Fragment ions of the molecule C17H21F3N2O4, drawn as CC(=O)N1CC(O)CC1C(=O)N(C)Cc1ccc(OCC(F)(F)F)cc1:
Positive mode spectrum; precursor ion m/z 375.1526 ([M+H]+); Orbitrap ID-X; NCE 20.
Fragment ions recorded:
86.060|30 128.071|123 156.065|170 189.052|999
